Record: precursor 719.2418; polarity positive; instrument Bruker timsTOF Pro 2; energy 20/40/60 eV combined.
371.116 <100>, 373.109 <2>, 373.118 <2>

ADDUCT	[2M+Na]+
FORMULA	C16H20N4O3S
